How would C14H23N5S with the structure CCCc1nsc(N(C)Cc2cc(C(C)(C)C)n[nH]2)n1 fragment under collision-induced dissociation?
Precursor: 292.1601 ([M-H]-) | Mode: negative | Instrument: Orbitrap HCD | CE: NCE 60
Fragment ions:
Mz = 156.0591 relInt = 11
Mz = 100.0218 relInt = 34
Mz = 73.0110 relInt = 7
Mz = 57.9750 relInt = 13
Mz = 55.0295 relInt = 100
Mz = 40.0061 relInt = 7
